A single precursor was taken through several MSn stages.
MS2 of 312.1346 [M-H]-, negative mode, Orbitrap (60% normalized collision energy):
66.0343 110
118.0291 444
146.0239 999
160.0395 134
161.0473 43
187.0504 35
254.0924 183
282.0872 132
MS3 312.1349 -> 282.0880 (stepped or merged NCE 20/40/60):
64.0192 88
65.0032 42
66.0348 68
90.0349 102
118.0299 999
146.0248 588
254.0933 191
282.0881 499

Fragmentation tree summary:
C17H18N3O3- -(C2H6)-> C15H12N3O3-
Write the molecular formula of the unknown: C17H19N3O3. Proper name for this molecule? 5,6-dimethoxy-N-[2-(1H-pyrrol-1-yl)ethyl]-1H-indole-2-carboxamide. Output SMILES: c1(C(=O)NCCn2cccc2)cc2cc(OC)c(OC)cc2[nH]1.
